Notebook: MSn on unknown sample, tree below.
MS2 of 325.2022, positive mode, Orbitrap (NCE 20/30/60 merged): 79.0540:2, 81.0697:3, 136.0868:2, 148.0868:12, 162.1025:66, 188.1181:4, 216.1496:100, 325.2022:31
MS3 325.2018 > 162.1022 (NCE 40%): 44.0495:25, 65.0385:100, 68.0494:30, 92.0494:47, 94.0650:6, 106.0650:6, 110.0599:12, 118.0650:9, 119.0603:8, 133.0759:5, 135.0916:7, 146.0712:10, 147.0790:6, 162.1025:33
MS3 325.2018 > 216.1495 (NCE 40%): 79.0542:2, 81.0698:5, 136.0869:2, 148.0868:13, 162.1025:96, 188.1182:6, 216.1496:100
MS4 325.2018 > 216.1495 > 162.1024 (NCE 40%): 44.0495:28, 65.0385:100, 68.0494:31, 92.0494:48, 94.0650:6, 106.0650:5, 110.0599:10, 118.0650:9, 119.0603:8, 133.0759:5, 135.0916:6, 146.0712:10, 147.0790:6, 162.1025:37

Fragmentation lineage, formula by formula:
C19H25N4O+ -(C10H13NO)-> C9H12N3+
C19H25N4O+ -(C6H7NO)-> C13H18N3+ -(C4H6)-> C9H12N3+
adduct: [M+H]+
formula: C19H24N4O
smiles: Cc1cccc(OCC2CCCN(c3cc(C4CC4)ncn3)C2)n1
